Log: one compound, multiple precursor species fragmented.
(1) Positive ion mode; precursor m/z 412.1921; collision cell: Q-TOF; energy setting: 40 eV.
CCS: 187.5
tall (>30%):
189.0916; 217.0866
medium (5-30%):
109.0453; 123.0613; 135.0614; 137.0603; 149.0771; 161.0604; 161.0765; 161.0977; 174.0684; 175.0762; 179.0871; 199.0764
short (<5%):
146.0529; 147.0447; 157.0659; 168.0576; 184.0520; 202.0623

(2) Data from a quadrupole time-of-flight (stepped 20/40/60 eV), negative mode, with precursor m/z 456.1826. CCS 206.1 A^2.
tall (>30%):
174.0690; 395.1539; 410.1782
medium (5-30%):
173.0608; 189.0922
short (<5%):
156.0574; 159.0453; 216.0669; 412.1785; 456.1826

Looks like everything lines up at 411.1848 from 412.1921 as [M+H]+, 411.1844 from 456.1826 as [M+HCOO]- neutral.
- Formula: C24H26FNO4
- Major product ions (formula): from the [M+HCOO]- precursor, 410.1782 C24H25FNO4-, 189.0922 C12H13O2-, 174.0690 C11H10O2-, 173.0608 C11H9O2-, 159.0453 C10H7O2-
- Inferred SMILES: c12cc(OC)ccc1OCCC21CC1C(=O)NC1(c2cccc(F)c2)CCOCC1
